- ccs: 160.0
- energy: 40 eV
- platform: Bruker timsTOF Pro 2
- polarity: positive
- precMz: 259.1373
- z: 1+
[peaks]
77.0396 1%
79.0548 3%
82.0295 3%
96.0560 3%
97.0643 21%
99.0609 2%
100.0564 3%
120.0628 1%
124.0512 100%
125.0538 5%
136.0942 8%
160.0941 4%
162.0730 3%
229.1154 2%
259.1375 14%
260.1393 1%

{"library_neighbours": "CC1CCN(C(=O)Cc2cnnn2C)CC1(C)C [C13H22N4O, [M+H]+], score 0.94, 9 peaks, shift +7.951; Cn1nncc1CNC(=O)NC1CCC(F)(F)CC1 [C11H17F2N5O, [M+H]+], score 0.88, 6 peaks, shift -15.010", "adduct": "[M+H]+", "formula": "C11H16F2N4O", "fragments": "160.0941 C8H12F2N+; 136.0942 C6H12F2N+; 124.0512 C5H6N3O+; 97.0643 C6H9O+", "name": "1-[4-(difluoromethyl)piperidin-1-yl]-2-(1-methyl-1H-1,2,3-triazol-5-yl)ethan-1-one", "smiles": "Cn1nncc1CC(=O)N1CCC(C(F)F)CC1"}
